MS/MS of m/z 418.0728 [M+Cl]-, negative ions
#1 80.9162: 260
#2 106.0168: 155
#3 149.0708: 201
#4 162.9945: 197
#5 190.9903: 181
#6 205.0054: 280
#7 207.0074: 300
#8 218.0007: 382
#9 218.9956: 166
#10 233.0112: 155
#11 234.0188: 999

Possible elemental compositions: C10H16ClF2N9O3 (+0.3 ppm), C20H18ClN3O3 (-0.7 ppm), C10H24ClF2N5O2S2 (+1.6 ppm), C12H24F3NO5S2 (-3.7 ppm); 66 CHNOPSFCl formulas within 5 ppm
Elemental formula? C20H18ClN3O3
Major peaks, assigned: 218.0007 C11H5ClNO2-; 205.0054 C11H6ClO2-; 190.9903 C10H4ClO2-
List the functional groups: amide; methoxy; aniline nitrogen; benzene ring; furan; aryl chloride
Write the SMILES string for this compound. COc1ccc(-c2ccc(C=NNC(=O)CNc3ccccc3)o2)cc1Cl
Structure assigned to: 2-anilino-N'-{[5-(3-chloro-4-methoxyphenyl)-2-furyl]methylene}acetohydrazide
Which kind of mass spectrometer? Orbitrap ID-X
Collision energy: NCE 60%
